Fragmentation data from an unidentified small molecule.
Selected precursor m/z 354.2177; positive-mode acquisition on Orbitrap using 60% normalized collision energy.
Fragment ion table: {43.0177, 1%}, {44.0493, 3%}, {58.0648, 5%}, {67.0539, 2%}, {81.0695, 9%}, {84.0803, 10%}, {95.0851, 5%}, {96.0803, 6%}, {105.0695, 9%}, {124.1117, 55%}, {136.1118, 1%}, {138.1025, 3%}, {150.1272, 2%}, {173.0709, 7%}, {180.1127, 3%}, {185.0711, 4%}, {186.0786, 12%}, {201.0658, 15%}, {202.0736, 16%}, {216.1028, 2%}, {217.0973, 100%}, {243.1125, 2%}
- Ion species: [M+H]+
- Anyone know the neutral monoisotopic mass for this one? 353.2103
- Precursor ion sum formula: C21H28N3O2+
- Assign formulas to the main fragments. 217.0973 C12H13N2O2+; 202.0736 C11H10N2O2+; 124.1117 C8H14N+
- Write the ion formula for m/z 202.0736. C11H10N2O2+
- Which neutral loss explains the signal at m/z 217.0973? C9H15N
- Neutral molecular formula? C21H27N3O2
- How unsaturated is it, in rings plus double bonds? 10
- Functional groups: methoxy, tertiary amine, aniline nitrogen, benzene ring, pyridine, pyrrolidine
- What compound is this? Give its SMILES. COc1cc2nccc(N3CC(N4CC5CCCC5C4)C3)c2cc1OC
